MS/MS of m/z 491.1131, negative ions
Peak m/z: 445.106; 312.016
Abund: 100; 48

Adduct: [M+HCOO]-
Candidate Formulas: C24H19ClN4O3 (+0.7 ppm), C22H20F6OS (+2.2 ppm), C22H23F5S2 (-2.8 ppm), C12H23ClN6O10 (-3.4 ppm), C15H24F2N2O9S (-4.8 ppm); 159 CHNOPSFCl formulas within 5 ppm
Formula: C24H19ClN4O3
Precursor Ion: C25H20ClN4O5-
Fragments: 445.106 C24H18ClN4O3-
Smiles: O=C(Cn1cccc(-c2nc(-c3ccc(Cl)cc3)no2)c1=O)N1CCCc2ccccc21
Instrument: Orbitrap ID-X
Collision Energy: stepped or merged NCE 15/20/60
